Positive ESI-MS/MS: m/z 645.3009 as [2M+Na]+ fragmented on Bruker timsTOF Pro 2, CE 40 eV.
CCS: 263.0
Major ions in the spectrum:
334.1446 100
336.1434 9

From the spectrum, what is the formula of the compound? C16H25NO3S. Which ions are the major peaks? 334.1446 C16H25NNaO3S+.
